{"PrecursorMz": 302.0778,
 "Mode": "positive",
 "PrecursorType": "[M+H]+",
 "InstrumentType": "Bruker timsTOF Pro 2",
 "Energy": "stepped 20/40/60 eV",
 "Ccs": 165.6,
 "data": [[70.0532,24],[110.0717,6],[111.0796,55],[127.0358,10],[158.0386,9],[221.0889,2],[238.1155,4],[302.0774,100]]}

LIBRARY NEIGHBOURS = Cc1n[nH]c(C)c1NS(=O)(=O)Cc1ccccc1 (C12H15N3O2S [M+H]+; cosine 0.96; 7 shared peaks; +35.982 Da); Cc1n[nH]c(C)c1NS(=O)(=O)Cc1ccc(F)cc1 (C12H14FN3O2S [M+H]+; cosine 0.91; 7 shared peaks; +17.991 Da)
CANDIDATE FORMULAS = C8H17Cl2N5O3 (-1.1 ppm), C12H13F2N3O2S (+2.9 ppm), C9H20ClN3O2S2 (+6.6 ppm), C13H14F2NO3P (+8.6 ppm); 46 CHNOPSFCl formulas within 10 ppm
FORMULA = C12H13F2N3O2S
SMILES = Cc1n[nH]c(C)c1NS(=O)(=O)Cc1c(F)cccc1F
